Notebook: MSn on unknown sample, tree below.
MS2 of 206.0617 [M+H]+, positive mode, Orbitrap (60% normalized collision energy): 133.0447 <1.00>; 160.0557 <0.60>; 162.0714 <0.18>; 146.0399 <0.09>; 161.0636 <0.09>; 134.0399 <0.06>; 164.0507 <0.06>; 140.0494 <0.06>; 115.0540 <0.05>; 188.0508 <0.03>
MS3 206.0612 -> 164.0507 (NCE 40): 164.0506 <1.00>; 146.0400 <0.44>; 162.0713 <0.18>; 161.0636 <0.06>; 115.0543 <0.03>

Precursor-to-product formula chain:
C11H9FNO2+ -(C2H2O)-> C9H7FNO+
Which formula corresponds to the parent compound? C11H8FNO2
What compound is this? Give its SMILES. Cc1nc2cc(F)ccc2cc1C(=O)O
